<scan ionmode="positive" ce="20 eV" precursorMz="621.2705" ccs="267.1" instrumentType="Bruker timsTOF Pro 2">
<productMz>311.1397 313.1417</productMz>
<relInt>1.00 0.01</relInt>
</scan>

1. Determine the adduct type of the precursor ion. [2M+H]+
2. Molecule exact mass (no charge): 310.1317
3. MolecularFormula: C18H18N2O3
